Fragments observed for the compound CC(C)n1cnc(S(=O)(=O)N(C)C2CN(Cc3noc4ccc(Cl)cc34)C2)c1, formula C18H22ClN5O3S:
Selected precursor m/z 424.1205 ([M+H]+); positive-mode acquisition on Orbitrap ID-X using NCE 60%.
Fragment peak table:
191.0487 (999), 149.0016 (721), 97.0760 (517, C5H9N2+), 70.0650 (488, C4H8N+), 68.0494 (447, C4H6N+), 229.0757 (348, C8H13N4O2S+), 184.0163 (247), 168.0212 (236, C8H7ClNO+), 42.0338 (225, C2H4N+), 44.0495 (201, C2H6N+), 166.0057 (192, C8H5ClNO+), 133.0523 (167), 95.0603 (159, C5H7N2+), 114.9961 (133, C3H3N2OS+), 109.0761 (132, C6H9N2+), 160.0632 (129), 138.0106 (119, C7H5ClN+), 207.0322 (112, C10H8ClN2O+), 56.0495 (112, C3H6N+), 195.0322 (109, C9H8ClN2O+)
